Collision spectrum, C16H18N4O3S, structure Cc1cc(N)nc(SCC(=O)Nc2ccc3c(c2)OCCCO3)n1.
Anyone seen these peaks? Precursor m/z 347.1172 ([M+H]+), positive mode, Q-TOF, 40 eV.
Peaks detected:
95.061:28[C5H7N2+] 154.044:100[C6H8N3S+] 156.040:5 182.039:28[C7H8N3OS+] 184.036:2
